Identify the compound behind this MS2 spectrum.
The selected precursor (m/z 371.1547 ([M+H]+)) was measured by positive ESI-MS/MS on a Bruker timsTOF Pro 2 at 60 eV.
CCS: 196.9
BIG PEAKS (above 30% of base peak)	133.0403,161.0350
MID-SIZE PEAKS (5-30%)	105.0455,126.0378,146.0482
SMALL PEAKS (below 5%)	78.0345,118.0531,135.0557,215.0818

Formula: C19H22N4O2S
Smiles: Cc1csc(CCN(C)C(=O)c2ccc3c(c2)[nH]c(=O)n3CC2CC2)n1
